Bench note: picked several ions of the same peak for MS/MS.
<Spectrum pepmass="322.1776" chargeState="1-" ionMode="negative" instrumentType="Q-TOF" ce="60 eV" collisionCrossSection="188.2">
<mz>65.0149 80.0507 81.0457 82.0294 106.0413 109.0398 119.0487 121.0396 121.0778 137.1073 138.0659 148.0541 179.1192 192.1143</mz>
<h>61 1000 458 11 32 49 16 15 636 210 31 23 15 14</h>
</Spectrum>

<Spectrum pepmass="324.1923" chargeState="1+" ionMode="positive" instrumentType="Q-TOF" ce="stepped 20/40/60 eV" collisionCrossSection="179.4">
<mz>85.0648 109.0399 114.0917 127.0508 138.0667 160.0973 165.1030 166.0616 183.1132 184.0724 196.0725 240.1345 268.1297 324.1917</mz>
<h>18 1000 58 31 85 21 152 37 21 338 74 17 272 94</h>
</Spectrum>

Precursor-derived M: 323.1849 from 322.1776 as [M-H]-; 323.1850 from 324.1923 as [M+H]+.
1. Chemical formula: C16H25N3O4
2. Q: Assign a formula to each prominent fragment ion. from the [M-H]- precursor, 137.1073 C8H13N2-, 121.0778 C7H9N2-, 109.0398 C5H5N2O-, 81.0457 C4H5N2-, 80.0507 C5H6N-
3. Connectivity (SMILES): Cc1cc(C(=O)N(CC(=O)O)C2CCOCC2)nn1C(C)(C)C
